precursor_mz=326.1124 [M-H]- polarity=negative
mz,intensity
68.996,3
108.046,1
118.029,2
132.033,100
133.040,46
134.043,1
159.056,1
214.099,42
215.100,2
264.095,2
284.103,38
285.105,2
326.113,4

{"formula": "C15H16F3N3O2", "groups": "amide; benzene ring; piperidine; trifluoromethyl", "smiles": "FC(F)(F)C1CCC(Nc2nc3ccccc3o2)CN1C(C)=O", "instrument": "Bruker timsTOF Pro 2", "collision_energy": "40 eV", "ccs": "169.1"}
